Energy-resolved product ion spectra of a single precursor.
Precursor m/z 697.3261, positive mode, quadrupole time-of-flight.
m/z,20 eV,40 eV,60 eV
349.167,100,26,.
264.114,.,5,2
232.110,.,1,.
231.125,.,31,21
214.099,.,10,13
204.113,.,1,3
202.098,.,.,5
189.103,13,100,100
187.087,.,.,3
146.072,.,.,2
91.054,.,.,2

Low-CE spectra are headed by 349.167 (C20H21N4O2+); high-CE spectra are headed by 189.103 (C11H13N2O+).
adduct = [2M+H]+
fragments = 349.167 C20H21N4O2+, 231.125 C12H15N4O+, 214.099 C12H12N3O+, 189.103 C11H13N2O+
formula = C20H20N4O2
smiles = O=C1CCCN1c1ccc(NCc2noc(Cc3ccccc3)n2)cc1
